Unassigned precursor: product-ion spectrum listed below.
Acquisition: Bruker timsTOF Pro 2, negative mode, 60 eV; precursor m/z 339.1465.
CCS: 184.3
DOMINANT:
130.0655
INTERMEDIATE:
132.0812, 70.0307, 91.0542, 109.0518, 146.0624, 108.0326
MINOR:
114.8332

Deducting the [M-H]- adduct from the precursor gives 339.1465 + 1.0073 = 340.1538 Da.
Within 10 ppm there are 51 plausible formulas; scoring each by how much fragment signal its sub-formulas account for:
C18H20N4O3 +0.7 ppm, 99%
C11H20N10OS -1.3 ppm, 99%
C15H21FN4O4 -2.7 ppm, 99%
Result: C18H20N4O3 (+0.7 ppm, RDBE 11). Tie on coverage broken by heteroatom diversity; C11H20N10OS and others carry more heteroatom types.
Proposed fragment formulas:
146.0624 C9H8NO-, loss of C9H11N3O2
132.0812 C9H10N-, loss of C9H9N3O3
130.0655 C9H8N-, loss of C9H11N3O3
108.0326 C5H4N2O-, loss of C13H15N2O2
91.0542 C7H7-, loss of C11H12N4O3
70.0307 C3H4NO-, loss of C15H15N3O2
Pieces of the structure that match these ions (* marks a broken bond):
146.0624 *C(=O)NCC(*)c1ccccc1
108.0326 *Nc1cccnc1O*
91.0542 *C(*)c1ccccc1
70.0307 *CNC(=O)C*
The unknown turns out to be N-(2-ethoxypyridin-3-yl)-5-oxo-2-phenylpiperazine-1-carboxamide; its formula is C18H20N4O3 and its SMILES is CCOc1ncccc1NC(=O)N1CC(=O)NCC1c1ccccc1.
